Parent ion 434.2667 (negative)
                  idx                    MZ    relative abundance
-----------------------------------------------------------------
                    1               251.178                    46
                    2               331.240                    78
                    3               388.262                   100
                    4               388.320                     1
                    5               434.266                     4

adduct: [M+HCOO]-
candidate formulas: C22H35N3O3 (+1.7 ppm), C19H39N3O3S (-7.0 ppm), C19H36F5NO (-8.2 ppm); 22 CHNOPSFCl formulas within 10 ppm
formula: C22H35N3O3
fragments: 388.262 C22H34N3O3-; 331.240 C20H31N2O2-; 251.178 C14H23N2O2-
neutral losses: CH2O2 (formic acid from the adduct) to 388.262
groups: amide; pyridine
smiles: CCc1cc(C(=O)N(CC(=O)NC)CC2CCC(C(C)C)CC2)cn(C)c1=O
instrument: Bruker timsTOF Pro 2
collision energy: 20 eV
ccs: 214.8
